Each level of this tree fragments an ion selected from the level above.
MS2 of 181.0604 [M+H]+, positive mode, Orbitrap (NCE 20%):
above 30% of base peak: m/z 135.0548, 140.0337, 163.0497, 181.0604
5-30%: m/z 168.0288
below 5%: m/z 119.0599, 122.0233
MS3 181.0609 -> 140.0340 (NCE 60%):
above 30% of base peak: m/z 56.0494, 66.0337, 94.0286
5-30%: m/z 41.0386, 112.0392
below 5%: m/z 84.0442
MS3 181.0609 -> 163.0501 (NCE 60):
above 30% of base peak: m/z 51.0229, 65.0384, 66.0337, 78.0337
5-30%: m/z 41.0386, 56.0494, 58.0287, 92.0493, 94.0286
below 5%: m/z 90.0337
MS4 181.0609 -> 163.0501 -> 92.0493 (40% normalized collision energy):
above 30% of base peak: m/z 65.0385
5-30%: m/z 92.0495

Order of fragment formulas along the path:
C8H9N2O3+ -(C2H3N)-> C6H6NO3+
C8H9N2O3+ -(H2O)-> C8H7N2O2+ -(C2HNO2)-> C6H6N+
Formula:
C8H8N2O3
Elucidated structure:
CNC(=O)c1cccc(C(=O)O)n1
